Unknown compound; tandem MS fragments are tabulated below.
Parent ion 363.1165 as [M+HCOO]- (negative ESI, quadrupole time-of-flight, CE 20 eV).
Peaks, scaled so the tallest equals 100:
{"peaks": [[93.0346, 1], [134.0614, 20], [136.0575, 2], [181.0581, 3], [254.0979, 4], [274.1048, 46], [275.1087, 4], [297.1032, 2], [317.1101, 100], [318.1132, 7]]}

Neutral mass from [M+HCOO]-: 363.1165 - 44.9982 = 318.1183 Da.
Got 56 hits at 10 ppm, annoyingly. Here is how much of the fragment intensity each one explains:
C17H16F2N2O2 +1.0 ppm, 100%
C14H17F3N2O3 -2.6 ppm, 100%
C12H17ClF2N6 +3.7 ppm, 100%
C9H15FN8O4 -5.4 ppm, 100%
C17H19FN2OS -6.0 ppm, 100%
Explained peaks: C17H16F2N2O2 ties C14H17F3N2O3. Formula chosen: C17H16F2N2O2 (+1.0 ppm, RDBE 10).
Identify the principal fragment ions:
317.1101 C17H15F2N2O2-, loss of formic acid from the adduct (CH2O2)
274.1048 C16H14F2NO-, loss of C2H3NO3
254.0979 C16H13FNO-, loss of C2H4FNO3
181.0581 C9H7F2N2-, loss of C9H10O4
134.0614 C8H8NO-, loss of C10H9F2NO3
Cleavage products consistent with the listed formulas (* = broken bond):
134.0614 *NC1COc2ccccc21
So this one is 1-{[4-(difluoromethyl)phenyl]methyl}-3-(2,3-dihydro-1-benzofuran-3-yl)urea, C17H16F2N2O2, with SMILES O=C(NCc1ccc(C(F)F)cc1)NC1COc2ccccc21.
